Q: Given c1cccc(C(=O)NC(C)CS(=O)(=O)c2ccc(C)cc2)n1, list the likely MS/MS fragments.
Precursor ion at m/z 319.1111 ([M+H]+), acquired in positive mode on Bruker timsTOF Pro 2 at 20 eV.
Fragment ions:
105.0451 21
106.0293 5
123.0556 6
155.0166 50
163.0872 26
197.0637 34
301.1010 7
319.1119 100
Collision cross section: 174.2
